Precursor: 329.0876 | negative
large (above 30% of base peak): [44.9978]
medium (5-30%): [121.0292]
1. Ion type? [M+HCOO]-
2. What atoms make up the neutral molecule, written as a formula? C13H16O7
3. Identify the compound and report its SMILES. O=C(OC1OC(CO)C(O)C(O)C1O)c1ccccc1
4. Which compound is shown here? periplanetin
5. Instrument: Orbitrap ID-X
6. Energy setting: NCE 60
